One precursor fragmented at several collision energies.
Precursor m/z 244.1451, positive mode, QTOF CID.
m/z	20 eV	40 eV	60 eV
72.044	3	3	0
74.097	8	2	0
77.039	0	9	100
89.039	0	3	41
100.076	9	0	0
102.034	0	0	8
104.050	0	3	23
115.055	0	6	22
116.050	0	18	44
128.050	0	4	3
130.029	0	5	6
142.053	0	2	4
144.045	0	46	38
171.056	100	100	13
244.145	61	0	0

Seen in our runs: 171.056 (C10H7N2O+) tops the low-energy scan, 77.039 (C6H5+) tops the high-energy scan.
{"adduct": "[M+H]+", "fragments": "171.056 C10H7N2O+; 77.039 C6H5+", "formula": "C14H17N3O", "smiles": "n1[nH]cc(C(=O)N(CC)CC)c1-c1ccccc1", "name": "N,N-diethyl-3-phenyl-1H-pyrazole-4-carboxamide"}
